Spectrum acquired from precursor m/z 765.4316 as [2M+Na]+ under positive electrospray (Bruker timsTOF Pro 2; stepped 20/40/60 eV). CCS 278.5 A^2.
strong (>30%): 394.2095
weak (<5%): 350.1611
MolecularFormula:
C21H29N3O3
